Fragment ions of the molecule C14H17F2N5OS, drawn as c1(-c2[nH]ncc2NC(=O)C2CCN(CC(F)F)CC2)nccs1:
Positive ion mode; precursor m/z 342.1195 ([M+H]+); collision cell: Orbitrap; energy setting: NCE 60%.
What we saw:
# over 30%
55.0540,148.0928,158.0771,176.0878
# 5 to 30%
67.0539,69.0331,92.0302,93.0569,94.0459,107.0725,118.0647,120.0615,138.0709,148.0564,167.0383
# up to 5%
91.0538
